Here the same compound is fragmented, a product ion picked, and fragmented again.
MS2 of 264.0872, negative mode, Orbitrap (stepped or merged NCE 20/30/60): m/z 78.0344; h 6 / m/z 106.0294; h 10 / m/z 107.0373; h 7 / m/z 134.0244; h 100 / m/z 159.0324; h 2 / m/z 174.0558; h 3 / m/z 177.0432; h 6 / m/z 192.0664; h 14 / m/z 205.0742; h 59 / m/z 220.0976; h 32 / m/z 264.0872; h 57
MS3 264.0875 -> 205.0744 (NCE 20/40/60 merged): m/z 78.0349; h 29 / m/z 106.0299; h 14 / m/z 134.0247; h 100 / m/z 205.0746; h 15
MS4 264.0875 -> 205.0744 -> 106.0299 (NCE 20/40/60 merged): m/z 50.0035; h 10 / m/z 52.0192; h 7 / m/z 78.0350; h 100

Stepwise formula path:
C13H14NO5- -(C2H3O2)-> C11H11NO3- -(C5H7O2)-> C6H4NO-
- Which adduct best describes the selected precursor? [M-H]-
- Neutral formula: C13H15NO5
- Name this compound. 5-methoxy-2-[(2S)-oxolane-2-amido]benzoic acid
- Tentative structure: COc1ccc(NC(=O)C2CCCO2)c(C(=O)O)c1
